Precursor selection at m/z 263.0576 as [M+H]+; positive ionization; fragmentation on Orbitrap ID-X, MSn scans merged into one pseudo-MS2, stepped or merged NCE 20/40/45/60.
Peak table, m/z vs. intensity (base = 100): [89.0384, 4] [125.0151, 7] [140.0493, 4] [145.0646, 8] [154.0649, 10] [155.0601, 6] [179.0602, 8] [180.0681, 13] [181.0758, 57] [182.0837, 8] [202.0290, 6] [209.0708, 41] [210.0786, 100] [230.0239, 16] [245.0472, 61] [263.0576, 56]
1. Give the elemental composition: C13H11ClN2O2
2. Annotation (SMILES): c1(Nc2cccc(Cl)c2C)ncccc1C(=O)O
3. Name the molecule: Clonixin
